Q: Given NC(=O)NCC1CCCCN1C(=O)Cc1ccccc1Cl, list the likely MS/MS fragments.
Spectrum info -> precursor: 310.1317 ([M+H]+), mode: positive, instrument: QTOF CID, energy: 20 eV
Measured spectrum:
125.015; 6.7 [C7H6Cl+] / 141.103; 100.0 [C7H13N2O+] / 250.097; 4.1 / 267.126; 6.4 [C14H20ClN2O+] / 293.106; 59.5 [C15H18ClN2O2+]
